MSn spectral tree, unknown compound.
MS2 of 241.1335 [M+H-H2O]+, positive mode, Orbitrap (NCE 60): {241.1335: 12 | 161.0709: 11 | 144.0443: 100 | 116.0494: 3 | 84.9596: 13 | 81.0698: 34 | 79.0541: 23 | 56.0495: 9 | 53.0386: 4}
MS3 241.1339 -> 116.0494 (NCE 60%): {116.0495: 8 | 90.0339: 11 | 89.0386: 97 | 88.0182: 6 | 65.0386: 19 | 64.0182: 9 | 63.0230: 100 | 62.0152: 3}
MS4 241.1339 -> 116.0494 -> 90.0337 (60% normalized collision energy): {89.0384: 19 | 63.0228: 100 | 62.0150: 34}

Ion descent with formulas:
C15H17N2O+ -(C7H11NO)-> C8H6N+ -(C2H2)-> C6H4N+
- Suggest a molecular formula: C15H18N2O2
- Any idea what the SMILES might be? NCC1CCCC1NC(=O)c1cc2ccccc2o1
